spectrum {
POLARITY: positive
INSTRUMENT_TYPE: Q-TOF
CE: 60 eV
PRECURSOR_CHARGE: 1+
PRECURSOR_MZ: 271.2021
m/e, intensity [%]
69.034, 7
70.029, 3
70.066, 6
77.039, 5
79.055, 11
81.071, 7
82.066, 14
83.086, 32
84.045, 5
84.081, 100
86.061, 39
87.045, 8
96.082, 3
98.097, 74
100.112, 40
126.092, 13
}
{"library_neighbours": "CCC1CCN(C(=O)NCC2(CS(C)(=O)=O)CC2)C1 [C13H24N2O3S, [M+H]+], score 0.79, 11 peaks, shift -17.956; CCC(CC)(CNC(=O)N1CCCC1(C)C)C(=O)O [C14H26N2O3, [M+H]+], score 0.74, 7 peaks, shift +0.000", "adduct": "[M+H]+", "neutral_mass": "270.1943", "formula": "C14H26N2O3", "precursor_ion": "C14H27N2O3+", "smiles": "CC1CCCN(C(=O)NCCCC(=O)OC(C)C)C1"}
